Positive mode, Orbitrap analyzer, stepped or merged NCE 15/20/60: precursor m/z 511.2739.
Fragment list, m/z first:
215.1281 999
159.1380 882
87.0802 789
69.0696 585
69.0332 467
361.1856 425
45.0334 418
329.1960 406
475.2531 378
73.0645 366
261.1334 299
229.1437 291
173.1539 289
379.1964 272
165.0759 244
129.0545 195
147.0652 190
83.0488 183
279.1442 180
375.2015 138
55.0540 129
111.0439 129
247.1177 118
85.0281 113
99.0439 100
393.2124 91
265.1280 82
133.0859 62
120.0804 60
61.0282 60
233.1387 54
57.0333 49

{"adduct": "[M+H]+", "formula": "C23H42O12", "groups": "ester, alcohol", "smiles": "CCC(C)C(O)C(=O)OC(C(=O)OC(C(=O)OCC(O)C(O)C(O)C(O)CO)C(C)CC)C(C)C"}
